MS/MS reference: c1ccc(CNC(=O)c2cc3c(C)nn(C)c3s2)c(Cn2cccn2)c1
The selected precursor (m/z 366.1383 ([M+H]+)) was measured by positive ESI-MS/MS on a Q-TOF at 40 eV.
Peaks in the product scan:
strong (>30%): 179.028
medium (5-30%): 171.093 110.007 146.061 181.025
weak (<5%): 153.049
